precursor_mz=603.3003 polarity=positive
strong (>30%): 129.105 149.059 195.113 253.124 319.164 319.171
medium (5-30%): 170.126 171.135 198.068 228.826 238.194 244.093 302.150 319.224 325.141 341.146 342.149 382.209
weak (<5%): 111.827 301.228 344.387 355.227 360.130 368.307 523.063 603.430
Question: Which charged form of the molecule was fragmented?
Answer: [2M+H]+
Question: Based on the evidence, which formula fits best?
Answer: C13H23N3O3S
Question: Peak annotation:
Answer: 198.068 C8H12N3OS+
Question: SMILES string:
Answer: O=S(=O)(CC1(C)CC1)N1CCCC(N2CCNC2=O)C1
Question: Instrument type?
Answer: Bruker timsTOF Pro 2
Question: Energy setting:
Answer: 40 eV
Question: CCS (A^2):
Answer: 243.9
